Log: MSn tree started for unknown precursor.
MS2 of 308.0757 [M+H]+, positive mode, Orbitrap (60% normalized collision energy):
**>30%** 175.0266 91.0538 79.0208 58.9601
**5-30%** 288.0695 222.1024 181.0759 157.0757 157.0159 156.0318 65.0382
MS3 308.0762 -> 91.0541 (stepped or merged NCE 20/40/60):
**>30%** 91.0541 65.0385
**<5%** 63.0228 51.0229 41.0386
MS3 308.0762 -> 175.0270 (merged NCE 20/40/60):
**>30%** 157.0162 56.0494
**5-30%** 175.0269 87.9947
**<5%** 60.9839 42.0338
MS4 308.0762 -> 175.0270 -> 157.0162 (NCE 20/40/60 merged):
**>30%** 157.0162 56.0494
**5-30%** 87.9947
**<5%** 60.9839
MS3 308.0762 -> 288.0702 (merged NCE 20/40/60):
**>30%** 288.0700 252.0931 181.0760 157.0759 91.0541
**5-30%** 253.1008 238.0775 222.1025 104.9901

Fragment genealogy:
C15H13ClF2N3+ -(C8H6ClF2N3)-> C7H7+
C15H13ClF2N3+ -(FH)-> C15H12ClFN3+
Elemental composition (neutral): C15H12ClF2N3. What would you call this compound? 7-[chloro(difluoro)methyl]-5-methyl-2-(4-methylphenyl)pyrazolo[1,5-a]pyrimidine. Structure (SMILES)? Cc1ccc(-c2cc3nc(C)cc(C(F)(F)Cl)n3n2)cc1.
